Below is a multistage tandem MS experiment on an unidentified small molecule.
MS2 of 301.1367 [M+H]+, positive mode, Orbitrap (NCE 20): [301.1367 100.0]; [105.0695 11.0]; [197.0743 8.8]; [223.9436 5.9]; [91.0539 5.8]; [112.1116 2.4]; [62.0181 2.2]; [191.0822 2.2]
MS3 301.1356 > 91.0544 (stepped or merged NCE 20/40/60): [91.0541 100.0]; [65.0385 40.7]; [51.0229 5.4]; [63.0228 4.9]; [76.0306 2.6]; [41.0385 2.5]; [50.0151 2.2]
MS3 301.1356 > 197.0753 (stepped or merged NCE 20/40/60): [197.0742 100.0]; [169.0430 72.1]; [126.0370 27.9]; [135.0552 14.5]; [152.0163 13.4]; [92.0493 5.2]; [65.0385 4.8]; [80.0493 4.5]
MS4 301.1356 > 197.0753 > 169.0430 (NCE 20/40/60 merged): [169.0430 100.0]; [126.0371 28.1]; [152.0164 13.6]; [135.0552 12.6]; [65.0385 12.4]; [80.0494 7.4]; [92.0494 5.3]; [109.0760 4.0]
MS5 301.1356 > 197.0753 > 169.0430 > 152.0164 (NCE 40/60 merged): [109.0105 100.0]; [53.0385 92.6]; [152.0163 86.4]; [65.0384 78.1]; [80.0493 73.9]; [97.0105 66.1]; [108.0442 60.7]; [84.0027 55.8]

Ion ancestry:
C17H21N2OS+ -(C10H14N2OS)-> C7H7+
C17H21N2OS+ -(C8H8)-> C9H13N2OS+ -(C2H4)-> C7H9N2OS+ -(H3N)-> C7H6NOS+
1. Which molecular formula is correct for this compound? C17H20N2OS
2. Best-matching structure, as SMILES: CCSc1nc(=O)n(CCc2ccccc2)c2c1CCC2
